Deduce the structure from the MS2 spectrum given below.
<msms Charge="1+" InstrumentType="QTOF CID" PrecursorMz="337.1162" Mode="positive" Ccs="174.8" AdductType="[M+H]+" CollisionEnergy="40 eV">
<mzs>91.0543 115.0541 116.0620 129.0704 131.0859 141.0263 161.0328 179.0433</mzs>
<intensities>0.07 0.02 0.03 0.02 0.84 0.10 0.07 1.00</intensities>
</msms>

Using [M+H]+, the arithmetic 337.1162 - 1.0073 gives 336.1089 Da for M.
Elemental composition C17H15F3N2O2 (+1.1 ppm, RDBE 10), picked from 82 formulas within 10 ppm.
Which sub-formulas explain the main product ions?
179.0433 C6H6F3N2O+, loss of C11H10O
161.0328 C6H4F3N2+, loss of C11H12O2
141.0263 C6H3F2N2+, loss of C11H13FO2
131.0859 C10H11+, loss of C7H5F3N2O2
91.0543 C7H7+, loss of C10H9F3N2O2; benzyl/tropylium
Assign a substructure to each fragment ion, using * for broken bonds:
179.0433 *Nc1cc(C(F)(F)F)c[nH]c1=O
131.0859 *Cc1ccc2c(c1)CCC2
Conclusion: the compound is c1(CC(=O)Nc2cc(C(F)(F)F)c[nH]c2=O)ccc2c(c1)CCC2, formula C17H15F3N2O2.
Isomers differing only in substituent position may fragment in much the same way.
